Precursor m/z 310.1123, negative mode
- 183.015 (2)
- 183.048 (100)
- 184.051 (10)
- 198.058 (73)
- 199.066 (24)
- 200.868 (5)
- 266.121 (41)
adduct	[M-H]-
formula	C15H21NO4S
fragments	266.121 C14H20NO2S-; 199.066 C9H13NO2S-; 198.058 C9H12NO2S-; 183.048 C9H11O2S-
neutral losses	CO2 (carbon dioxide) to 266.121
smiles	CC(C)c1ccc(S(=O)(=O)N2CCCC2CC(=O)O)cc1
instrument	Bruker timsTOF Pro 2
collision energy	40 eV
ccs	192.4
